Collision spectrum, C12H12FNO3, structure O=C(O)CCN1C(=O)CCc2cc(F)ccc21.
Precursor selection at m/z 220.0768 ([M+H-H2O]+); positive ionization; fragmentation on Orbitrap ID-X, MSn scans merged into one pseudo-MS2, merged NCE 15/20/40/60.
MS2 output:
Abundant (> 30 %): 150.071 [C9H9FN+],178.066 [C10H9FNO+] | Less abundant (5–30 %): 55.018 [C3H3O+],103.054 [C8H7+],107.029 [C7H4F+],108.037 [C7H5F+],124.056 [C7H7FN+],130.065 [C9H8N+],135.048 [C8H6FN+],166.066 [C9H9FNO+],220.077 [C12H11FNO2+] | Low abundance (≤ 5 %): 77.039 [C6H5+],95.049,123.060 [C8H8F+],133.045 [C9H6F+],148.056 [C9H7FN+]
